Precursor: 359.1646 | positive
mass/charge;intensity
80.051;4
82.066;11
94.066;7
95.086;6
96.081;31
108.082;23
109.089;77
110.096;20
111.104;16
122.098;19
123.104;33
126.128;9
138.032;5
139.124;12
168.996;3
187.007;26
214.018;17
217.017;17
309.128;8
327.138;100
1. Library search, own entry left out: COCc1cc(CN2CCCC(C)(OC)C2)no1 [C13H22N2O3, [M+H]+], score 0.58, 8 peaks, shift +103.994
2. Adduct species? [M+H]+
3. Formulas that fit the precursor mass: C16H26N2O5S (+3.0 ppm), C15H29Cl2FN2O2 (-4.7 ppm), C21H26O3S (-8.2 ppm); 72 CHNOPSFCl formulas within 10 ppm
4. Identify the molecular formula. C16H26N2O5S
5. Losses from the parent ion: CH4O (methanol) to 327.138
6. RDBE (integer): 5
7. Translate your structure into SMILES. CNCCC1CCN(S(=O)(=O)c2c(C)oc(C)c2C(=O)OC)CC1
8. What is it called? methyl 2,5-dimethyl-4-({4-[2-(methylamino)ethyl]piperidin-1-yl}sulfonyl)furan-3-carboxylate
9. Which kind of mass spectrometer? Bruker timsTOF Pro 2
10. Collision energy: 40 eV
11. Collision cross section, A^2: 176.7
